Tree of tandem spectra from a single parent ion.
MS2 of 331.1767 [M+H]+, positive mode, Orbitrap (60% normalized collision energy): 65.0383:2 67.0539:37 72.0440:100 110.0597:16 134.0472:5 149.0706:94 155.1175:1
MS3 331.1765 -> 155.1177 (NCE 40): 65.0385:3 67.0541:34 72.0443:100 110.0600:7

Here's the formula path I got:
C17H23N4O3+ -(C9H8N2O2)-> C8H15N2O+
Q: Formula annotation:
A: C17H22N4O3
Q: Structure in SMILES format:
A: CN(C)C(=O)N1CCC(C(=O)N(C)c2nc3ccccc3o2)CC1
